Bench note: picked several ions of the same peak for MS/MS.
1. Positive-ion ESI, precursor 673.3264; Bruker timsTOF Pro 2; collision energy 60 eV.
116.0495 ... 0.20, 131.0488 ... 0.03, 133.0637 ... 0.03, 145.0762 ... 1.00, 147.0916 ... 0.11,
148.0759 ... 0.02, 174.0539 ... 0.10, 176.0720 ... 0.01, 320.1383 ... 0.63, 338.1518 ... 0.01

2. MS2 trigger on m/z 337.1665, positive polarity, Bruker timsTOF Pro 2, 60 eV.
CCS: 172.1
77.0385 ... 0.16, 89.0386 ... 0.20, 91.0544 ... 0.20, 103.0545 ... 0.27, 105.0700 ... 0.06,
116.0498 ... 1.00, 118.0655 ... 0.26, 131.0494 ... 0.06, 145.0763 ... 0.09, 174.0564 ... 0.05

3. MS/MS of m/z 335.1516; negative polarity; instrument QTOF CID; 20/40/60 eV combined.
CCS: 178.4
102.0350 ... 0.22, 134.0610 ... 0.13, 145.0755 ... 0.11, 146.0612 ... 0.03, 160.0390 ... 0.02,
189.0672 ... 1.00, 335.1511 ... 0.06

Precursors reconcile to 336.1596 from 673.3264 as [2M+H]+; 336.1592 from 337.1665 as [M+H]+; 336.1589 from 335.1516 as [M-H]-.
1. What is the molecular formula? C19H20N4O2
2. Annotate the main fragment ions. from the [2M+H]+ precursor, 320.1383 C19H18N3O2+, 174.0539 C10H8NO2+, 147.0916 C9H11N2+, 145.0762 C9H9N2+, 116.0495 C8H6N+
3. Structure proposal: c1ccc(CN(C)C(=O)NCCc2cccc(C(N)=O)c2)cc1C#N
